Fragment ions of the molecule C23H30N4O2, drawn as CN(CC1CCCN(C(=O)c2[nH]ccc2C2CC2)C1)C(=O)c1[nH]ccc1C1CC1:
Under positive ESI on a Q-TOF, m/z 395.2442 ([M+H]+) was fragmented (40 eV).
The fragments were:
96.082 (0.05) / 98.097 (0.17) / 106.066 (0.10) / 127.124 (0.02) / 129.139 (1.00) / 134.061 (0.05) / 155.119 (0.12) / 231.150 (0.02) / 262.193 (0.09)
CCS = 201.2
